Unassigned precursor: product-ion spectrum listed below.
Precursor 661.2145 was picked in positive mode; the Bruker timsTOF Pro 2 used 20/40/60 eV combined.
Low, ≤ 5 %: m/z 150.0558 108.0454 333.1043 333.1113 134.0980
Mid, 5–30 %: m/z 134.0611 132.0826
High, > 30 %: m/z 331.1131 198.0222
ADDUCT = [2M+H]+
FORMULA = C17H18N2O3S
GROUPS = amide; aniline nitrogen; sulfonamide; benzene ring
SMILES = CC(=O)Nc1ccc(S(=O)(=O)N2CCCc3ccccc32)cc1
NAME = N-[4-(1,2,3,4-tetrahydroquinoline-1-sulfonyl)phenyl]acetamide
